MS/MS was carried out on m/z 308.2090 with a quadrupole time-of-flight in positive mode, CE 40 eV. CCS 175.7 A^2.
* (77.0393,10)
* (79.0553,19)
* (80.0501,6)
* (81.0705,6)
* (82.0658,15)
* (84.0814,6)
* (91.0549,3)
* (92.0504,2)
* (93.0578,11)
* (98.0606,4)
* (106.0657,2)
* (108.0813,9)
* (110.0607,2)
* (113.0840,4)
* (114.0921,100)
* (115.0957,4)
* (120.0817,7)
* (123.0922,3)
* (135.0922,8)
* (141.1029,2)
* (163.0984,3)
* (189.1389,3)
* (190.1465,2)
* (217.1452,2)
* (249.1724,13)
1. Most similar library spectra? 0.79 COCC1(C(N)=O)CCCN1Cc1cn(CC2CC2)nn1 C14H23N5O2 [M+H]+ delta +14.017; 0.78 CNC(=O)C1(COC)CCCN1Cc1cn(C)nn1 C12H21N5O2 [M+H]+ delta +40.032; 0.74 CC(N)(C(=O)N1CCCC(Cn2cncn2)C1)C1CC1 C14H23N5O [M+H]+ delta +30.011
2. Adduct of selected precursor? [M+H]+
3. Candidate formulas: C12H26FN5O3 (-0.8 ppm), C15H25N5O2 (+2.9 ppm), C10H26ClN9 (+5.7 ppm), C10H23F2N9 (-8.9 ppm); 9 CHNOPSFCl formulas within 10 ppm
4. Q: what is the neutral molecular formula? C15H25N5O2
5. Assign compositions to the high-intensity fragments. 249.1724 C13H21N4O+; 114.0921 C6H12NO+; 93.0578 C6H7N+; 82.0658 C5H8N+; 79.0553 C6H7+
6. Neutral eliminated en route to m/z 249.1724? C2H5NO
7. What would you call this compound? 1-{[1-(cyclopropylmethyl)-1H-1,2,3-triazol-4-yl]methyl}-2-(methoxymethyl)-N-methylpyrrolidine-2-carboxamide
8. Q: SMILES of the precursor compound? CNC(=O)C1(COC)CCCN1Cc1cn(CC2CC2)nn1
